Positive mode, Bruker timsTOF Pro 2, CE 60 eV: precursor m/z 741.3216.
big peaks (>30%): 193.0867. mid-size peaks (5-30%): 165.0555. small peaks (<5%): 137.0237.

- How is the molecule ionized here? [2M+H]+
- what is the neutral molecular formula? C17H26N2O5S
- Identify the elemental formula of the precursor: C34H53N4O10S2+
- Proposed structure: c1(OCC)ccc(OCC)cc1C(=O)N1CCC(NS(C)(=O)=O)CC1
